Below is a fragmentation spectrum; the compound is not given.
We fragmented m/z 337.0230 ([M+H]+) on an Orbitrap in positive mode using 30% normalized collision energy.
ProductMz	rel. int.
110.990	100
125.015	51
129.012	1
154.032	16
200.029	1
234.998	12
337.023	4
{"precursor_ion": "C15H14ClN2OS2+", "diagnostic_ions": "125.015 = chlorobenzyl", "formula": "C15H13ClN2OS2", "groups": "amide; thioether; benzene ring; thiophene; aryl chloride", "smiles": "O=C(c1cccs1)N1CCN=C1SCc1ccccc1Cl"}
